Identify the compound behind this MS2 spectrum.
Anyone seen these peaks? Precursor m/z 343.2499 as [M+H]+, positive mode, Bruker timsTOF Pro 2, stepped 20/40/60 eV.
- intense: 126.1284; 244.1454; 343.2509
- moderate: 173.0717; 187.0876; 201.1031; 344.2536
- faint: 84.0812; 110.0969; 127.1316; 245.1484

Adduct [M+H]+ -> M = 343.2499 - 1.0073 = 342.2426 Da
Note: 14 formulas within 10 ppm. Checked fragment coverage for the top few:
C20H30N4O +1.9 ppm, 88%
C10H28F2N10O +3.1 ppm, 74%
C13H27FN10 +6.4 ppm, 44%
We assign C20H30N4O, which fits the MS/MS peaks best (+1.9 ppm; RDBE = 8).
Fragment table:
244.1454 C14H18N3O+, loss of C6H13N
201.1031 C12H13N2O+, loss of C8H18N2
187.0876 C11H11N2O+, loss of C9H20N2
173.0717 C10H9N2O+, loss of C10H22N2
126.1284 C8H16N+, loss of C12H15N3O
84.0812 C5H10N+, loss of C15H21N3O; tetrahydropyridinium (piperidine type)
The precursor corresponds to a C20H30N4O species with structure CC1CCN(CCN2CCC(n3c(=O)[nH]c4ccccc43)CC2)CC1.
